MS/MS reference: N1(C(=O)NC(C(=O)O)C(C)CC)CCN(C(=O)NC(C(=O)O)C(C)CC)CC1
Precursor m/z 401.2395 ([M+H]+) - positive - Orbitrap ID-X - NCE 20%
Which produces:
86.096[4] 87.092[100] 198.160[9] 242.150[10] 244.165[4] 309.229[8] 337.224[7] 355.234[22] 383.229[3]
